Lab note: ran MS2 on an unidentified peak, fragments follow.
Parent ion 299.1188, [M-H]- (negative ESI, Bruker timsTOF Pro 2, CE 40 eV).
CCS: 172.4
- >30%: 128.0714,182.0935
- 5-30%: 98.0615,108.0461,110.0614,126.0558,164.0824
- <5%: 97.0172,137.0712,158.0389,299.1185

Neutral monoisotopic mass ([M-H]-): 299.1188 + 1.0073 = 300.1261 Da
Got 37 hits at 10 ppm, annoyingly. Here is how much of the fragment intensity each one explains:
C12H20N4O3S +1.5 ppm, 100%
C7H15F3N8O2 -3.1 ppm, 100%
C14H21ClN2O3 +6.7 ppm, 100%
C13H21N2O4P +7.3 ppm, 100%
C14H18F2N2O3 -8.2 ppm, 100%
Explained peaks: C12H20N4O3S ties C7H15F3N8O2. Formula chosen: C12H20N4O3S (+1.5 ppm, RDBE 5).
How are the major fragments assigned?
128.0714 C6H10NO2-, loss of C6H9N3OS
126.0558 C6H8NO2-, loss of C6H11N3OS
110.0614 C6H8NO-, loss of C6H11N3O2S
108.0461 C6H6NO-, loss of C6H13N3O2S
98.0615 C5H8NO-, loss of C7H11N3O2S
Explained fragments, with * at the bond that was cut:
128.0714 *C1(C(N)=O)CCOCC1
126.0558 *C1(C(N)=O)CCOCC1
110.0614 *NCC1(*)CCOCC1
Taken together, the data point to COC(C)c1nsc(NCC2(C(N)=O)CCOCC2)n1 (C12H20N4O3S).
Stereochemical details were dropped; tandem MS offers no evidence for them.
